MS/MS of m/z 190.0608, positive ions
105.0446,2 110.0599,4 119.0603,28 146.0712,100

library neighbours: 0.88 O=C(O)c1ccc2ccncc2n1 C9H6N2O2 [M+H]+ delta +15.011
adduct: [M+H]+
formula: C9H7N3O2
name: 5-(1H-Imidazol-1-yl)picolinic acid
smiles: O=C(O)c1ccc(-n2ccnc2)cn1
instrument: Orbitrap ID-X
collision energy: 30% (normalized)
